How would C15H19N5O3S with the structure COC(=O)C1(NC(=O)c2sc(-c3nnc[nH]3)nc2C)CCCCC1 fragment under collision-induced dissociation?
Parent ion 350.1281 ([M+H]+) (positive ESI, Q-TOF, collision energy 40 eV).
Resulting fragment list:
Major [> 30 %]: 290.1078, 193.0184, 167.0392
Moderate [5–30 %]: 98.0967, 112.0218, 165.0235, 210.0449, 292.1063
Minor [≤ 5 %]: 70.9955, 195.0137, 111.9966, 139.0327, 169.0348, 350.1300, 91.0547
CCS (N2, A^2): 186.8
